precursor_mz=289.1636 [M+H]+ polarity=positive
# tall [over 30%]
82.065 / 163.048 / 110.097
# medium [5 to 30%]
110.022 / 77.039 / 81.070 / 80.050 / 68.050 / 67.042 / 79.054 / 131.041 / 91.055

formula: C13H19F3N4
smiles: Cn1nc(C(F)(F)F)cc1CNC1CCNC12CCC2
instrument: Bruker timsTOF Pro 2
collision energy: 60 eV
ccs: 167.3
